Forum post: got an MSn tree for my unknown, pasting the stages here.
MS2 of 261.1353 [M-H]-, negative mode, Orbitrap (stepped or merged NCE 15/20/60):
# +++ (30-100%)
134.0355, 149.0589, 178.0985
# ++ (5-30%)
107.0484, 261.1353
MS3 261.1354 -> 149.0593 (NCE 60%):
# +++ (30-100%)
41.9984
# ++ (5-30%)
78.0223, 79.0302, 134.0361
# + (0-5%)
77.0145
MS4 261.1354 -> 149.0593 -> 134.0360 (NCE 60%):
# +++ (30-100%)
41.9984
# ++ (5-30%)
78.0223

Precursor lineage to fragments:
C13H17N4O2- -(C6H10NO)-> C7H7N3O- -(CH3)-> C6H4N3O-
FORMULA	C13H18N4O2
SMILES	n1cc(NC(=O)NC2CC2)ccc1N(CC)C(C)=O
